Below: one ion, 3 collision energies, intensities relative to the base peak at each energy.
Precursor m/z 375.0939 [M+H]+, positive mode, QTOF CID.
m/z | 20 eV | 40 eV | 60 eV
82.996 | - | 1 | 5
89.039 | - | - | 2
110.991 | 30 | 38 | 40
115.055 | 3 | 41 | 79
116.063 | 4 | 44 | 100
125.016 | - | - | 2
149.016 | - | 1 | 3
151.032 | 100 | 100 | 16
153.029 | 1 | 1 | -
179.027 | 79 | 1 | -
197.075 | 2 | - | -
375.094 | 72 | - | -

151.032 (C7H7N2S+) is most intense at low collision energy but is overtaken by 116.063 (C9H8+) at high collision energy.
Question: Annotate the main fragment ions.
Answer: 179.027 C8H7N2OS+; 151.032 C7H7N2S+; 116.063 C9H8+; 115.055 C9H7+; 110.991 C5H3OS+
Question: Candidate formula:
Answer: C19H19ClN2O2S
Question: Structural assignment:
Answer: O=C(c1ccsc1)N1CCN(C(=O)C2(c3cccc(Cl)c3)CC2)CC1
Question: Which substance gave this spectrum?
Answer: 1-[1-(3-chlorophenyl)cyclopropanecarbonyl]-4-(thiophene-3-carbonyl)piperazine
